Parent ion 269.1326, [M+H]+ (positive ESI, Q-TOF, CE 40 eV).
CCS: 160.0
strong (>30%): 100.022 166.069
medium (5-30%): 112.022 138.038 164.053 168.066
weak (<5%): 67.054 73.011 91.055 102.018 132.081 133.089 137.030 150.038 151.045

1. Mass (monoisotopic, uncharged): 268.1245
2. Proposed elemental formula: C13H20N2O2S
3. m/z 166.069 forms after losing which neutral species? C4H9NO2
4. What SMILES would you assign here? CCOCC(=O)NC1(c2nc(C)cs2)CCCC1
